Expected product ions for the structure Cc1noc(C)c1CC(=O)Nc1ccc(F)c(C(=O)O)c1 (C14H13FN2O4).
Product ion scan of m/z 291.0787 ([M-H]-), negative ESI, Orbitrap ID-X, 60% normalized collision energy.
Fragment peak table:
strong at m/z 110.0407 [C6H5FN-],69.0340,41.0028 [C2HO-].
medium at m/z 134.0407 [C8H5FN-],110.0606 [C6H8NO-],108.0450 [C6H6NO-],94.0293 [C5H4NO-],92.0500 [C6H6N-],83.0497,68.0501 [C4H6N-],67.0184 [C4H3O-],66.0344 [C4H4N-],57.0341,41.9981 [CNO-].
weak at m/z 162.0352,136.0197,116.0137 [C7H2NO-],90.0345 [C6H4N-],82.0292 [C4H4NO-],40.0188 [C2H2N-].
